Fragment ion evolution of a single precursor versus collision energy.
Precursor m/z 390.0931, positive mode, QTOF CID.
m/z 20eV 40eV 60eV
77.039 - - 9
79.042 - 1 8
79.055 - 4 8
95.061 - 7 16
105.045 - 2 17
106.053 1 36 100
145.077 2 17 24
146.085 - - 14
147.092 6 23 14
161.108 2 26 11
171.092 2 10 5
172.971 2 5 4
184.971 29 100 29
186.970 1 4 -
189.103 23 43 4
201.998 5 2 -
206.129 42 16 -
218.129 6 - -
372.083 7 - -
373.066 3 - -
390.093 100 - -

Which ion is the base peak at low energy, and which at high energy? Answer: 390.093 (C17H21BrN5O+) and 106.053 (C6H6N2+), respectively.
ADDUCT	[M+H]+
FRAGMENTS	206.129 C11H16N3O+, 189.103 C11H13N2O+, 184.971 C6H6BrN2+, 161.108 C10H13N2+, 147.092 C9H11N2+, 146.085 C9H10N2+, 145.077 C9H9N2+, 106.053 C6H6N2+
FORMULA	C17H20BrN5O
SMILES	Cn1nccc1C12CCC(C1)C2C(=O)NCc1cc(Br)cnc1N
